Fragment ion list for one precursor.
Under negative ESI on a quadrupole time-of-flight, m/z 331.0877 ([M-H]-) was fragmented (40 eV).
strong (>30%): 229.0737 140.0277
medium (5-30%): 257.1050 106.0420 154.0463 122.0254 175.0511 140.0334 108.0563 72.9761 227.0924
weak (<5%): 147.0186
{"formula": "C15H16N4O3S", "smiles": "Cc1cc(N)nc(SCC(=O)Nc2ccc3c(c2)OCCO3)n1"}
